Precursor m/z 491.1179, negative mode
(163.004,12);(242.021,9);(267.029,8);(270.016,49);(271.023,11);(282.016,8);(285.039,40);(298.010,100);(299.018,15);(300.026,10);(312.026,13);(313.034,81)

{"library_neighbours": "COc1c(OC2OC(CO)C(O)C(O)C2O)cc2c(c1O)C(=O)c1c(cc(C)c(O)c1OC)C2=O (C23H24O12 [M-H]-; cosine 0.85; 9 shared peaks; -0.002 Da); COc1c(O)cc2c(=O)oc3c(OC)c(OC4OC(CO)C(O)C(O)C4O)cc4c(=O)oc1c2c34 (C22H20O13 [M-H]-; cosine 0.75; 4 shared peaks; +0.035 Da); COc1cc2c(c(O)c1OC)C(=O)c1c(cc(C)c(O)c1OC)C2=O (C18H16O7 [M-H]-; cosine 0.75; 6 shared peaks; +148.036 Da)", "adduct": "[M-H]-", "neutral_mass": "492.1268", "formula": "C23H24O12", "fragments": "313.034 C16H9O7-; 285.039 C15H9O6-; 270.016 C14H6O6-", "class": "Flavonoid glycosides", "np_class": "Shikimates and Phenylpropanoids; Flavonoids", "smiles": "COc1cc(-c2cc(=O)c3c(O)c(OC)c(OC4OC(CO)C(O)C(O)C4O)cc3o2)ccc1O", "name": "jaceoside", "instrument": "Orbitrap ID-X", "collision_energy": "NCE 60"}
